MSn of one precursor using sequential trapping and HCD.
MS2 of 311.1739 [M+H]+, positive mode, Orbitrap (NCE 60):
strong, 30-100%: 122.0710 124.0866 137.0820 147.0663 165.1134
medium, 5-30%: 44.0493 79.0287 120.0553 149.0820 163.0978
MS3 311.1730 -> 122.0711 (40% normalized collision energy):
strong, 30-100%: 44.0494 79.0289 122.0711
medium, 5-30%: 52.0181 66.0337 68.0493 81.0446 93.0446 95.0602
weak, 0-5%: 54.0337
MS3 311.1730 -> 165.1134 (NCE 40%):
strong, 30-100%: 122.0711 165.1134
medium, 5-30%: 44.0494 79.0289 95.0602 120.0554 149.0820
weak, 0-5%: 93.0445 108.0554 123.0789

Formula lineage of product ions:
C15H19N8+ -(C9H11N5)-> C6H8N3+
C15H19N8+ -(C7H6N4)-> C8H13N4+
{"formula": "C15H18N8", "smiles": "C1CN(c2ccc(N(C)C)nn2)CCN1c1nccnc1C#N"}
